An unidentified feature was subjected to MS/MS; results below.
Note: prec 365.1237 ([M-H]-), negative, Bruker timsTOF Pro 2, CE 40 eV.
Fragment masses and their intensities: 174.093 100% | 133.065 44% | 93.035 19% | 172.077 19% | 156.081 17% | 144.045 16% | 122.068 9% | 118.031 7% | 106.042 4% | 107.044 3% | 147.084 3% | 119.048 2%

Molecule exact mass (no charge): 366.1304. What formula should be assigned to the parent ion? C17H16F3N4O2-. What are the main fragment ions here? 174.093 C11H12NO-, 172.077 C11H10NO-, 156.081 C11H10N-, 133.065 C9H9O-. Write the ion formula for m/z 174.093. C11H12NO-. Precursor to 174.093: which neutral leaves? C6H4F3N3O. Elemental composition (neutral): C17H17F3N4O2. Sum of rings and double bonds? 10. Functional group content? urea, benzene ring, furan, pyrazole, trifluoromethyl. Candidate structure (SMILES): CC(c1cc2ccccc2o1)N(C)C(=O)Nc1cnn(CC(F)(F)F)c1. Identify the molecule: 1-[1-(1-benzofuran-2-yl)ethyl]-1-methyl-3-[1-(2,2,2-trifluoroethyl)-1H-pyrazol-4-yl]urea.
